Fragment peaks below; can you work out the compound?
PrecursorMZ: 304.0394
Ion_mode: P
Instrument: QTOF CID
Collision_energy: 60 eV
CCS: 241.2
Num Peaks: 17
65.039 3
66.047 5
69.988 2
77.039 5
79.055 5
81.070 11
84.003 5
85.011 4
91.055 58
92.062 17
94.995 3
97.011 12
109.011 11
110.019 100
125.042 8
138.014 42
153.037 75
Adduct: [M+H]+
Formula: C11H11F2N3OS2
Smiles: Cc1cc(C(=O)Nc2nnc(C(F)F)s2)sc1CC
